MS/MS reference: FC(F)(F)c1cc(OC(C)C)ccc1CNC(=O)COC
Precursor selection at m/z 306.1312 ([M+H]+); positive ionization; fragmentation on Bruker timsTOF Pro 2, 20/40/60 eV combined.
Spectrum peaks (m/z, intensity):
dominant (over 30%): 175.037 [C8H6F3O+]. intermediate (5 to 30%): 217.084 [C11H12F3O+],127.036 [C7H5F2+],125.040. minor (up to 5%): 194.098 [C11H13FNO+],102.055 [C4H8NO2+].
CCS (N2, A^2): 170.3
